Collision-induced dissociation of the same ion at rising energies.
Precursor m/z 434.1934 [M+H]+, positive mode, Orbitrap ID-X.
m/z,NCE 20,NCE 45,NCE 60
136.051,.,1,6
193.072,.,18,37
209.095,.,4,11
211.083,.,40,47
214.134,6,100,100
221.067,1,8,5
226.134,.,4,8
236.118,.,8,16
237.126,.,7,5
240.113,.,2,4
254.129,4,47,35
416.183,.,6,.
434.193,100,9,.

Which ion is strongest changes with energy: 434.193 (C22H24N7O3+) at the low end, 214.134 (C13H16N3+) at the high end.
1. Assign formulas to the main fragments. 254.129 C15H16N3O+, 236.118 C15H14N3+, 214.134 C13H16N3+, 193.072 C8H9N4O2+
2. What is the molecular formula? C22H23N7O3
3. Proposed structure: Cn1c(=O)c2c(ncn2CC(=O)Nc2ccccc2-c2cn3c(n2)CCCC3)n(C)c1=O
